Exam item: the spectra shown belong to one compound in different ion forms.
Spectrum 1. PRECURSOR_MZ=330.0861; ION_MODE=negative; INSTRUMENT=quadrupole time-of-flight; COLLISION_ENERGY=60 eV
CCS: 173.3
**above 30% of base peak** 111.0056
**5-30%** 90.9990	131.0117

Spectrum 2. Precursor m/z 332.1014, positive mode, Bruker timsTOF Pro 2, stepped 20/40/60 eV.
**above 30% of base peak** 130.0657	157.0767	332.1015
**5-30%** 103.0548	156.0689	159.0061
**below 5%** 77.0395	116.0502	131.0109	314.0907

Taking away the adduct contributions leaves 331.0934 from 330.0861 as [M-H]-; 331.0941 from 332.1014 as [M+H]+.
formula: C17H12F3N3O
fragments: from the [M+H]+ precursor, 159.0061 C7H2F3O+
smiles: O=C(NCc1ccccc1-n1ccnc1)c1c(F)cc(F)cc1F
